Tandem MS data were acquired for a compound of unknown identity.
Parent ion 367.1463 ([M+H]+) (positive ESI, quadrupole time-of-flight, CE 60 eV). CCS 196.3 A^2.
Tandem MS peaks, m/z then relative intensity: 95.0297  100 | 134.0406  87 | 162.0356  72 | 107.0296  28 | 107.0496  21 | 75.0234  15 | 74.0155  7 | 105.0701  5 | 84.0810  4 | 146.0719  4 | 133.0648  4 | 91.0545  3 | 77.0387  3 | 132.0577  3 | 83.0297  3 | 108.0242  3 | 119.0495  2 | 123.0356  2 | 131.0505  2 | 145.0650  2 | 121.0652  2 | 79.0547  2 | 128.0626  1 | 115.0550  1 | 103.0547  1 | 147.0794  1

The [M+H]+ assignment implies a neutral mass of 367.1463 - 1.0073 = 366.1390 Da.
Mass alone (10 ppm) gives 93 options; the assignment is C21H19FN2O3, error +2.9 ppm, RDBE 13.
Here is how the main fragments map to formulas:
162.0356 C9H5FNO+, loss of C12H15NO2
146.0719 C10H10O+, loss of C11H10FN2O2
134.0406 C8H5FN+, loss of C13H15NO3
107.0496 C7H7O+, loss of C14H13FN2O2
105.0701 C8H9+, loss of C13H11FN2O3
95.0297 C6H4F+, loss of C15H16N2O3
84.0810 C5H10N+, loss of C16H10FNO3; tetrahydropyridinium (piperidine type)
75.0234 C6H3+, loss of C15H17FN2O3
74.0155 C6H2+, loss of C15H18FN2O3
Cleaved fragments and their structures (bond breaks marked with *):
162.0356 *c1cc(-c2cccc(F)c2)no1
107.0496 *C(*)c1ccc(O)cc1
95.0297 *c1cccc(F)c1
84.0810 *C1CCN(*)CC1
The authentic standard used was 4-{1-[3-(3-fluorophenyl)-1,2-oxazole-5-carbonyl]piperidin-4-yl}phenol, C21H19FN2O3, SMILES O=C(c1cc(-c2cccc(F)c2)no1)N1CCC(c2ccc(O)cc2)CC1.
